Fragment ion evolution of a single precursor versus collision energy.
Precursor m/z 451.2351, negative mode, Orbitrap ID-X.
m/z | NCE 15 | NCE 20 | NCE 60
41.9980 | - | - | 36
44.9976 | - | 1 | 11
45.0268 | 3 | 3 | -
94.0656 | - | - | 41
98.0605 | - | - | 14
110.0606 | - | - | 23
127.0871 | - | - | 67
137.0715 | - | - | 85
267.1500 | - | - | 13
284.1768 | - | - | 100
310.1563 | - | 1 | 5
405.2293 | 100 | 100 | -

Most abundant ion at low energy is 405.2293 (C24H29N4O2-); at high energy it is 284.1768 (C17H22N3O-).
Identify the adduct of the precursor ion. [M+HCOO]-. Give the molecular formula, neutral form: C24H30N4O2. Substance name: 1-(3,5-DIMETHYL-1H-PYRROLE-2-CARBONYL)-N-[2-(5-METHYL-1H-INDOL-3-YL)ETHYL]PIPERIDINE-3-CARBOXAMIDE. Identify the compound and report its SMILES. Cc1ccc2[nH]cc(CCNC(=O)C3CCCN(C(=O)c4[nH]c(C)cc4C)C3)c2c1.
